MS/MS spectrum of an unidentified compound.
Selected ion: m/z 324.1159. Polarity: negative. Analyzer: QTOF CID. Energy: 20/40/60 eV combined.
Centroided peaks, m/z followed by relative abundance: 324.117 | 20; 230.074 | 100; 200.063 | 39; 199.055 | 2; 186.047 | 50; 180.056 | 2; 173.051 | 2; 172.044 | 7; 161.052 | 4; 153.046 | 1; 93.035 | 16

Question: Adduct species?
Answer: [M-H]-
Question: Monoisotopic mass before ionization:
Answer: 325.1227
Question: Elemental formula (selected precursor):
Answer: C18H15FN3O2-
Question: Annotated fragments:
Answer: 230.074 C12H9FN3O-; 200.063 C11H7FN3-; 186.047 C10H5FN3-; 172.044 C10H5FN2-; 93.035 C6H5O-
Question: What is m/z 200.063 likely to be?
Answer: C11H7FN3-
Question: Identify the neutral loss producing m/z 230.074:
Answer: C6H6O
Question: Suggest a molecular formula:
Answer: C18H16FN3O2
Question: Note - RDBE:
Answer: 12
Question: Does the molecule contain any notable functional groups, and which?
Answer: amide; benzene ring; pyrazole; aryl fluoride
Question: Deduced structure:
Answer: c1cc(-c2n[nH]cc2C(=O)NCCOc2ccccc2)ccc1F
